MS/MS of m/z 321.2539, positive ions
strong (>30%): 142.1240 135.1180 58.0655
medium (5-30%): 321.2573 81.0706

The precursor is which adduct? [M+H]+. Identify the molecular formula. C19H32N2O2. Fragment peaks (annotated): 81.0706 C6H9+, 58.0655 C3H8N+. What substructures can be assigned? amide; alcohol; tertiary amine. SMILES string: OC1CCCC1CN(C)CC(=O)NC12CC3CC(CC(C3)C1)C2. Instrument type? Orbitrap ID-X. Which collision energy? NCE 45%.
